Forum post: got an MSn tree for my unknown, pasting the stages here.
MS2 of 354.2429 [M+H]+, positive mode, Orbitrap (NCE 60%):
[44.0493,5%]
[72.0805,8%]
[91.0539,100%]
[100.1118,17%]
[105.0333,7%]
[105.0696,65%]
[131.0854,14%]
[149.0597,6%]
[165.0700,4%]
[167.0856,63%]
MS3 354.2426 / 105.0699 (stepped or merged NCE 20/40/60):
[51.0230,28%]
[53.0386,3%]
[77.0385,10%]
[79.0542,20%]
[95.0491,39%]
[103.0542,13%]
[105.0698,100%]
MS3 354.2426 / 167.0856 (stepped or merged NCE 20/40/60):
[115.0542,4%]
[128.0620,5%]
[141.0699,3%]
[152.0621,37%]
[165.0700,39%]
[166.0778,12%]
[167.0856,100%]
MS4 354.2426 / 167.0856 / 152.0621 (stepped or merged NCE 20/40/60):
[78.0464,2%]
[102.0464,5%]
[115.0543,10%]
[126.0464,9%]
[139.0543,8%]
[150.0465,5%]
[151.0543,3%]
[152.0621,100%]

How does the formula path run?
C23H32NO2+, minus C10H21NO2 gives C13H11+, minus CH3 gives C12H8+
{"formula": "C23H31NO2", "name": "proadifen", "smiles": "CCCC(C(=O)OCCN(CC)CC)(c1ccccc1)c1ccccc1"}
